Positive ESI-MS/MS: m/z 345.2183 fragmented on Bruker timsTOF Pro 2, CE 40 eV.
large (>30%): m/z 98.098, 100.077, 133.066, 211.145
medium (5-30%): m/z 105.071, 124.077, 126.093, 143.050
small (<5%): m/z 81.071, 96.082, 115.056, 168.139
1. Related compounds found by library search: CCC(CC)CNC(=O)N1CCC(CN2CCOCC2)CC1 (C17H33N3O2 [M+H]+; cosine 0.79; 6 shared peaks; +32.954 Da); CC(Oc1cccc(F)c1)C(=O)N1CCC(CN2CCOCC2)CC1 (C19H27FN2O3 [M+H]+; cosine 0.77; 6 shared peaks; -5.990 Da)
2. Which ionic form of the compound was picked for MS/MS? [M+H]+
3. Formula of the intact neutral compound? C20H28N2O3
4. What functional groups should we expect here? amide, alcohol, tertiary amine, benzene ring, piperidine, morpholine
5. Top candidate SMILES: O=C(N1CCC(CN2CCOCC2)CC1)C1(O)Cc2ccccc2C1
